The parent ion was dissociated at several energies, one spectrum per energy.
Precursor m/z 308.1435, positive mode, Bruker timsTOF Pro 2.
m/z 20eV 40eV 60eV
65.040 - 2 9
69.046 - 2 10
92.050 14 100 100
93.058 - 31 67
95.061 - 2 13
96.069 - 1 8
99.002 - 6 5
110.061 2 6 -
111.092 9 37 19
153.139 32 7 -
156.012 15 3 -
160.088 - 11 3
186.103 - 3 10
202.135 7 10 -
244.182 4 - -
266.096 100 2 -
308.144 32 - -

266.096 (C12H16N3O2S+) is most intense at low collision energy but is overtaken by 92.050 (C6H6N+) at high collision energy.
1. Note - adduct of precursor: [M+H]+
2. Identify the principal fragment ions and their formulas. 266.096 C12H16N3O2S+; 156.012 C6H6NO2S+; 153.139 C9H17N2+; 111.092 C6H11N2+; 93.058 C6H7N+; 92.050 C6H6N+
3. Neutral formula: C15H21N3O2S
4. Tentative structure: CC(C)c1cnc(S(=O)(=O)Cc2ccccn2)n1C(C)C
